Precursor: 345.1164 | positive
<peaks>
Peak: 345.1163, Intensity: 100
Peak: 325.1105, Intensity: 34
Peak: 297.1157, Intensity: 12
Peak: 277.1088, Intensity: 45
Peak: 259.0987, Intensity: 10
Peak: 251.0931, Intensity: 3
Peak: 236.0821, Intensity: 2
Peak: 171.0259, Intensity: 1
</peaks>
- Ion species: [M+H]+
- What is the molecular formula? C17H14F2N4O2
- Present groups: amide; benzene ring
- What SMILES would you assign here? Cn1cnc(-c2cccc(NC(=O)c3cccc(OC(F)F)c3)c2)n1
- Instrument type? Bruker timsTOF Pro 2
- Collision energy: 20 eV
- Collision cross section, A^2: 189.7
